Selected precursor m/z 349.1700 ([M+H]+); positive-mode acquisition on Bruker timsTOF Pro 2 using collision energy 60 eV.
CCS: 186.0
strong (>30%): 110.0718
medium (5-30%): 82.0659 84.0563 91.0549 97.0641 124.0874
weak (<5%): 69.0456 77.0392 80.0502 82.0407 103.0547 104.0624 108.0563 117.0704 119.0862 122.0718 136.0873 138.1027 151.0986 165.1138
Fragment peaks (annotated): 110.0718 C5H8N3+, 91.0549 C7H7+, 82.0659 C5H8N+. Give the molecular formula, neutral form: C17H24N4O2S. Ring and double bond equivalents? 8. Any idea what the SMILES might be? CC(C)c1cccc(S(=O)(=O)N2CCC(c3nncn3C)CC2)c1.
